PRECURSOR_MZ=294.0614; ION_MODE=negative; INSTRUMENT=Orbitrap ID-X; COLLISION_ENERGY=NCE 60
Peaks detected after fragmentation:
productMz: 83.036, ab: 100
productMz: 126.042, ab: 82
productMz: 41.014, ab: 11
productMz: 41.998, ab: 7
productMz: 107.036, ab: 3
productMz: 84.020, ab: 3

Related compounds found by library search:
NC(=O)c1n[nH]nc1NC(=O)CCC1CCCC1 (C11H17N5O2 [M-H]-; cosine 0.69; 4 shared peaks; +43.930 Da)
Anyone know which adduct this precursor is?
[M+Cl]-
Neutral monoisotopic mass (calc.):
259.0917
Empirical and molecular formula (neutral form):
C8H13N5O5
Major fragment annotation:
126.042 C3H4N5O-; 83.036 C2H3N4-; 41.998 CNO-
Resolved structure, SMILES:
Nc1nc(N)n(C2OC(CO)C(O)C2O)c(=O)n1
Identify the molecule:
6-Amino-5-azacytidine
